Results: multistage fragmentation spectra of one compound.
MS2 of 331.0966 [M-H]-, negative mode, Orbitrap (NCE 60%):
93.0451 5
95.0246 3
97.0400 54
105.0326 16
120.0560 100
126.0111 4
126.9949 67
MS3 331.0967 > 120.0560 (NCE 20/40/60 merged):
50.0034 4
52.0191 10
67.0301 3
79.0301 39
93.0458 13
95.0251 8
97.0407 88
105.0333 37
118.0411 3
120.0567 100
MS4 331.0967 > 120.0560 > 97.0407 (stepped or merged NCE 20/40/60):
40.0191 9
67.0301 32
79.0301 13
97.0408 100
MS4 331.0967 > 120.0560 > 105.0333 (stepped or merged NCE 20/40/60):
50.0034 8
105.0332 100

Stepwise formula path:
C16H16ClN4O2- -(C10H10ClNO2)-> C6H6N3- -(CH3)-> C5H3N3-
Formula: C16H17ClN4O2
Smiles: Cc1cc2n(CCNC(=O)COc3ccc(Cl)cc3)ccn2n1
